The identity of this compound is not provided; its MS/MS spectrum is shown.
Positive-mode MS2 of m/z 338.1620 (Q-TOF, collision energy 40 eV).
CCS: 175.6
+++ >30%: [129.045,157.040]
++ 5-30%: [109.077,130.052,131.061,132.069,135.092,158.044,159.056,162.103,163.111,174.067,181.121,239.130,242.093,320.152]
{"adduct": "[M+H]+", "formula": "C18H19N5O2", "groups": "amide; pyridine; pyrazole", "smiles": "Cc1nn(C)cc1C1OCCC1NC(=O)c1ccnc2ccncc12"}
